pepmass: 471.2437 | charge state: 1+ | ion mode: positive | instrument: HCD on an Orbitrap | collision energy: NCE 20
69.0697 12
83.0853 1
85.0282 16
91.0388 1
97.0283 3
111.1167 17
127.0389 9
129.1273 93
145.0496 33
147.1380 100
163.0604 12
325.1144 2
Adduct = [M+H]+
Formula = C20H38O12
Groups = alcohol; glycoside
Smiles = CC(C)CCC(O)CCOC1OC(CO)C(O)C(O)C1OC1OC(CO)C(O)C(O)C1O
